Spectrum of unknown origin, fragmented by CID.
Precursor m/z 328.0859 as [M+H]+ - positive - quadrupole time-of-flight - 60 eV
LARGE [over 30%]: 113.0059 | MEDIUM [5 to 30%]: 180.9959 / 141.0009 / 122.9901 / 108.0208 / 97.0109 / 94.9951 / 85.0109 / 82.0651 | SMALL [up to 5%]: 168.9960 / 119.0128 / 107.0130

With [M+H]+ as the ion type, we get M = 328.0859 - 1.0073 = 327.0786.
Only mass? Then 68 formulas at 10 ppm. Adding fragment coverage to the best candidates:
C11H18FNO7S -0.5 ppm, 79%
C15H13N5O2S -1.1 ppm, 88%
C14H17NO6S +3.0 ppm, 100%
C12H19F2NO3S2 +3.6 ppm, 79%
C12H14FN5O3S -4.6 ppm, 100%
Coverage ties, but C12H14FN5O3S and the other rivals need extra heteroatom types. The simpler C14H17NO6S is right (+3.0 ppm; RDBE 7).
Proposed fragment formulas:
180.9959 C8H5O3S+, loss of C6H13NO3
168.9960 C7H5O3S+, loss of C7H13NO3
141.0009 C6H5O2S+, loss of C8H13NO4
122.9901 C6H3OS+, loss of C8H15NO5
108.0208 C6H4O2+, loss of C8H14NO4S
107.0130 C6H3O2+, loss of C8H15NO4S
82.0651 C5H8N+, loss of C9H10O6S
Each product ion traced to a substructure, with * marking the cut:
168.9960 *c1ccc(S(*)(=O)=O)c(OC)c1
We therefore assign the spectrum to COc1cc(C(=O)O)ccc1S(=O)(=O)N(C1CC1)C1COC1, a compound of formula C14H17NO6S.
